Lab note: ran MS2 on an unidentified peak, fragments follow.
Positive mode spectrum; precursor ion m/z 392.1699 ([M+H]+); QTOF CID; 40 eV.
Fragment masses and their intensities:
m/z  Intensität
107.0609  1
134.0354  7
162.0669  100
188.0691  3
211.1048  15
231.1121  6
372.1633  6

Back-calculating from [M+H]+, 392.1699 - 1.0073 yields a neutral mass of 391.1626 Da.
formula_candidates=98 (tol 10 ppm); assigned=C19H20F3N5O; error=+1.6 ppm; rdbe=11
Main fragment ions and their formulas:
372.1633 C19H20F2N5O+, loss of hydrogen fluoride (FH)
231.1121 C11H14F3N2+, loss of C8H7N3O
162.0669 C8H8N3O+, loss of C11H13F3N2
134.0354 C6H4N3O+, loss of C13H17F3N2
Bond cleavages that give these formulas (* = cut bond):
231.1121 *N1CCN(c2ccc(C(F)(F)F)cc2)CC1
162.0669 *C(=O)Nc1cnc(C2CC2)nc1
Solution: N-(2-cyclopropylpyrimidin-5-yl)-4-[4-(trifluoromethyl)phenyl]piperazine-1-carboxamide (C19H20F3N5O), SMILES O=C(Nc1cnc(C2CC2)nc1)N1CCN(c2ccc(C(F)(F)F)cc2)CC1.
